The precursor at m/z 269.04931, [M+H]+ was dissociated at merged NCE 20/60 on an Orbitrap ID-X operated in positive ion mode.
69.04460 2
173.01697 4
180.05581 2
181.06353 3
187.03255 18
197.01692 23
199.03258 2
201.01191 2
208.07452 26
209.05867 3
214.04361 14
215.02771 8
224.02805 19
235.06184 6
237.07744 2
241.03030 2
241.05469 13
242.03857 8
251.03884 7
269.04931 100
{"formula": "C13H8N4OS", "precursor_ion": "C13H9N4OS+", "fragments": "251.03884 C13H7N4S+, 241.05469 C12H9N4S+, 224.02805 C12H6N3S+, 173.01697 C9H5N2S+", "neutral_losses": "H2O (water) to 251.03884; CO (carbon monoxide) to 241.05469; CH3NO (formamide (or NH3 + CO)) to 224.02805", "smiles": "c1nc[nH]c1C=C1C(=O)Nc2ccc3ncsc3c21"}
